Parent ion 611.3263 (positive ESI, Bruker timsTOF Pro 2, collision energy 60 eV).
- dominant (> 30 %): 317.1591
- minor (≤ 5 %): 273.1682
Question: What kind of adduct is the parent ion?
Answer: [2M+Na]+
Question: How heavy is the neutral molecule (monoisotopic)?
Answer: 294.1692
Question: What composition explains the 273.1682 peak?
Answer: C13H22N4NaO+
Question: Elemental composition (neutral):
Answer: C14H22N4O3
Question: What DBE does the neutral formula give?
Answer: 6
Question: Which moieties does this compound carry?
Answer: carboxylic acid, urea, piperidine, pyrazole
Question: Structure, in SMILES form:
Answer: N(CC)(CC)C(=O)N1CCC(n2ccc(C(=O)O)n2)CC1
